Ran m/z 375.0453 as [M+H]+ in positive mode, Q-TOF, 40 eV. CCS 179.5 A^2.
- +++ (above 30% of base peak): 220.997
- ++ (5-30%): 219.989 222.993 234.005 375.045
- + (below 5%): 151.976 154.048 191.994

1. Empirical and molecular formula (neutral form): C15H13F3N2O2S2
2. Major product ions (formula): 234.005 C11H8NOS2+; 219.989 C10H6NOS2+
3. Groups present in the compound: amide, benzene ring, thiophene, thiazole, trifluoromethyl
4. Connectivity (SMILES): Cc1nc2c(cc(OCC(=O)N(C)CC(F)(F)F)c3ccsc32)s1
